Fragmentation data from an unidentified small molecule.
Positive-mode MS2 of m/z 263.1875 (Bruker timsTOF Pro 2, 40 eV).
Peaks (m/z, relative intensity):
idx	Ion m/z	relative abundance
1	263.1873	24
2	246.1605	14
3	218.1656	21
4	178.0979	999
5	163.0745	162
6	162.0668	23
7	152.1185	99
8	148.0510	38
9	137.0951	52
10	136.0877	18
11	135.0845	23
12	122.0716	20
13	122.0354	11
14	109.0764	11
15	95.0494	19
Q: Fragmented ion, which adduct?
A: [M+H]+
Q: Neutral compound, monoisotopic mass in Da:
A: 262.1794
Q: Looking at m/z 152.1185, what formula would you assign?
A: C8H14N3+
Q: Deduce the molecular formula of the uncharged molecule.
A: C14H22N4O
Q: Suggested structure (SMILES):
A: CC(C)(C)c1nccc(NC2CCCC2C(N)=O)n1
